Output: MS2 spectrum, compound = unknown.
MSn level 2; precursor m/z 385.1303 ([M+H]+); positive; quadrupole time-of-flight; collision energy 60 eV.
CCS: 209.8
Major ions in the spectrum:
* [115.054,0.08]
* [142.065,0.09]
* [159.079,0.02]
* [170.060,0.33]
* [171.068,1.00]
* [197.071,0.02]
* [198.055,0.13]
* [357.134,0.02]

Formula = C22H16N4O3
Smiles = O=C(Nc1ccc(Oc2ncccn2)cc1)c1ccc(Oc2ccncc2)cc1
